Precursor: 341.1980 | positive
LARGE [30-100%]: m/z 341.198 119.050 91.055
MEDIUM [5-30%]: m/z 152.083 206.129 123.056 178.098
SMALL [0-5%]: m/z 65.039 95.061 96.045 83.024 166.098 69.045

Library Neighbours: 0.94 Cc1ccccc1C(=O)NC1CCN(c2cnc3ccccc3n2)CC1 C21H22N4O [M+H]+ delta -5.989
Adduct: [M+H]+
Formula: C19H24N4O2
Fragments: 206.129 C11H16N3O+; 152.083 C7H10N3O+; 123.056 C6H7N2O+; 119.050 C8H7O+; 91.055 C7H7+
Groups: amide; methoxy; benzene ring; piperidine; pyrimidine
Smiles: c1c(C)nc(N2CCC(NC(=O)c3ccccc3C)CC2)nc1OC
Instrument: Bruker timsTOF Pro 2
Collision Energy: stepped 20/40/60 eV
Ccs: 183.3
